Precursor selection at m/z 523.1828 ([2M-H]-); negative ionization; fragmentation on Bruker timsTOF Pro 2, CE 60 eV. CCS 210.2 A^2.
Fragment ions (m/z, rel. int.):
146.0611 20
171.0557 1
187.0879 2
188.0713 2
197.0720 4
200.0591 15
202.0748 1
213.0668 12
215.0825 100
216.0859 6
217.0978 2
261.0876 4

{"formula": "C13H14N2O4", "precursor_ion": "C26H27N4O8-", "groups": "carboxylic acid; amide; lactam; benzene ring", "smiles": "N1C(=O)CCc2cc(C(=O)N(C)CC(=O)O)ccc21"}
